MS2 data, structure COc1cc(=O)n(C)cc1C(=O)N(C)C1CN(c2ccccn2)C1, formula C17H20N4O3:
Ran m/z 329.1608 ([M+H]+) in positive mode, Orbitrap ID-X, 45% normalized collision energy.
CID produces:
- short [0-5%]: 107.060 [C6H7N2+] / 125.023 / 152.071 / 134.060 / 197.092 [C9H13N2O3+] / 96.044 [C5H6NO+] / 132.068 [C8H8N2+]
- medium [5-30%]: 179.082 [C9H11N2O2+] / 151.087 [C8H11N2O+] / 329.161 [C17H21N4O3+]
- tall [30-100%]: 133.076 [C8H9N2+] / 166.050 [C8H8NO3+]
